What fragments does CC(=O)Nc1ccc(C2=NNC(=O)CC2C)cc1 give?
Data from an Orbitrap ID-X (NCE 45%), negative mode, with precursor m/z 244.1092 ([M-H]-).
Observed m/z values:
41.998 / 64 CNO-
68.001 / 23 C2N2O-
117.045 / 19 C7H5N2-
131.048 / 6 C7H5N3-
134.061 / 4 C8H8NO-
143.061 / 4 C9H7N2-
149.072 / 16
159.056 / 10 C9H7N2O-
159.092 / 72 C10H11N2-
174.067 / 6 C9H8N3O-
185.071 / 15 C11H9N2O-
201.090 / 100 C11H11N3O-
202.098 / 21 C11H12N3O-
214.061 / 6 C11H8N3O2-
228.077 / 11 C12H10N3O2-
244.108 / 34 C13H14N3O2-
